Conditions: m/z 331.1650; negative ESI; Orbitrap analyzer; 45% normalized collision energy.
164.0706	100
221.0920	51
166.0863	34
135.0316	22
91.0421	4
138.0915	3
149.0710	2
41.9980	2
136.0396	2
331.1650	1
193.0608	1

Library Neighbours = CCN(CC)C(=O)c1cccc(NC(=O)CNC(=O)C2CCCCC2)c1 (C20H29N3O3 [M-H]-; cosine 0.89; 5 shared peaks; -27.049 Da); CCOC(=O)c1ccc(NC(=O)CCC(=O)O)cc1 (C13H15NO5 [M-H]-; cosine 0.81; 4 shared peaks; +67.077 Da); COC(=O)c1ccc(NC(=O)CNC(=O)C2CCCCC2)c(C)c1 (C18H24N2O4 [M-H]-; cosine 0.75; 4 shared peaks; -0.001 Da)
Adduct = [M-H]-
Formula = C18H24N2O4
Fragments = 221.0920 C11H13N2O3-, 166.0863 C9H12NO2-, 164.0706 C9H10NO2-, 135.0316 C7H5NO2-, 91.0421 C6H5N-
Smiles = CCOC(=O)c1cccc(NC(=O)CNC(=O)C2CCCCC2)c1
